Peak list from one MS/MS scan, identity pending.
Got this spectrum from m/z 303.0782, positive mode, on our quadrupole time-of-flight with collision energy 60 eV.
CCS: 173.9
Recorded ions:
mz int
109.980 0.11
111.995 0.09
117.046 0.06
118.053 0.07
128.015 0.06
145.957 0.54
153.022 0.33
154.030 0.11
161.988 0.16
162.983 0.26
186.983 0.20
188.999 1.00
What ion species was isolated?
[M+H]+
MolecularFormula:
C12H16Cl2N4O
Structure, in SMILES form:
NCCC(=O)N1CCN(c2ncc(Cl)cc2Cl)CC1
